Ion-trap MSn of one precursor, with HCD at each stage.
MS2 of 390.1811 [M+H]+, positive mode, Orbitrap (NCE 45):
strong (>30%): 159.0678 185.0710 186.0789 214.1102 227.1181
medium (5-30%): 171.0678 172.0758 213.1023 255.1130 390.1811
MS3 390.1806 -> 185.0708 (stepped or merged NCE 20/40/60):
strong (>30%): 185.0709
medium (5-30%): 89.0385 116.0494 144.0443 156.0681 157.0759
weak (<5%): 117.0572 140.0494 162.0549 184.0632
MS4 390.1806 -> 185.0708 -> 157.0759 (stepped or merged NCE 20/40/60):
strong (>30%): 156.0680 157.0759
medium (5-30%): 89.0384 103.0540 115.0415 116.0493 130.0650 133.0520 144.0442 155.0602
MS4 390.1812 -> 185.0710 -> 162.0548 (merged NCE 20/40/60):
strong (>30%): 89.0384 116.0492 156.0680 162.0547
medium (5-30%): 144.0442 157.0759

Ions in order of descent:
C23H24N3O3+ -(C12H15NO2)-> C11H9N2O+ -(CO)-> C10H9N2+
Q: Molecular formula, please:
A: C23H23N3O3
Q: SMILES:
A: c1ccc2ccc(N3CCCC3)nc2c1OCC(=O)Nc1ccc(C(C)=O)cc1
